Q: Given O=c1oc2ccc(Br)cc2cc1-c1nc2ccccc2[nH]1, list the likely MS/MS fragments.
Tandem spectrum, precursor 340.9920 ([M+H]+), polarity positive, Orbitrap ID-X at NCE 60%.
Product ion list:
65.0386 6
92.0495 13
205.0765 15
206.0842 40
218.0843 2
233.0716 4
234.0792 100
262.0741 15
297.0030 3
312.9976 34
340.9924 50
